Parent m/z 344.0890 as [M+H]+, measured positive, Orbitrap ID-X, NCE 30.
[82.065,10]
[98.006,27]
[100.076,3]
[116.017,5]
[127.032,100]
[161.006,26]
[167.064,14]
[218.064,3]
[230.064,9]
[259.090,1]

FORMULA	C17H17N3OS2
SMILES	O=C(NCC1CCN1Cc1nccs1)c1csc2ccccc12
